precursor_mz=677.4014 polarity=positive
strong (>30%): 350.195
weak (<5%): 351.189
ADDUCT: [2M+Na]+
FORMULA: C18H25N5O
PRECURSOR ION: C36H50N10NaO2+
FRAGMENTS: 350.195 C18H25N5NaO+
INSTRUMENT: Bruker timsTOF Pro 2
COLLISION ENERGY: 20/40/60 eV combined
CCS: 283.3
